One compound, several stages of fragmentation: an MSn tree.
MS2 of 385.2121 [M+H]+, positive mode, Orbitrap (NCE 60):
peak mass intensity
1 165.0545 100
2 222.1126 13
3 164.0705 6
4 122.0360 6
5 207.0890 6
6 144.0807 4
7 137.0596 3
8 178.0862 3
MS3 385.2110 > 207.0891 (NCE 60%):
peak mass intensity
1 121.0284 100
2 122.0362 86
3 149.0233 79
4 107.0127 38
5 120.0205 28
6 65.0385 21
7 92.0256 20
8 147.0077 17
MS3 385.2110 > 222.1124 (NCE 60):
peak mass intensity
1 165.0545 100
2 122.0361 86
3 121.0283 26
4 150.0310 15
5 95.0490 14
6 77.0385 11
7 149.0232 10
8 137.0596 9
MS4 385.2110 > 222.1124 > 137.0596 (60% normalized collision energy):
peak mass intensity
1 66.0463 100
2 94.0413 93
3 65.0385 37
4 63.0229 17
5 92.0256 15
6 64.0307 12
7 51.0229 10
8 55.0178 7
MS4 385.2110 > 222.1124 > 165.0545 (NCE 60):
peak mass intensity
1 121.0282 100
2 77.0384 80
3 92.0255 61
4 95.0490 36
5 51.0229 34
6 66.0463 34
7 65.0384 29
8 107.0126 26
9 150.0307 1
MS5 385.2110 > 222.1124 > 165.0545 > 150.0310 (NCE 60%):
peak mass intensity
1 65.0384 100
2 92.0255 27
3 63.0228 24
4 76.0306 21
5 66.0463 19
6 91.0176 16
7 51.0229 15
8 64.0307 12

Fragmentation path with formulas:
C22H29N2O4+ -(C11H16NO)-> C11H13NO3+
C22H29N2O4+ -(C10H13NO)-> C12H16NO3+ -(C4H7NO)-> C8H9O2+
C22H29N2O4+ -(C10H13NO)-> C12H16NO3+ -(C3H7N)-> C9H9O3+ -(CH3)-> C8H6O3+
{"formula": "C22H28N2O4", "smiles": "COc1c(OC)cccc1C(=O)NCCCN1CCOC(c2ccccc2)C1"}
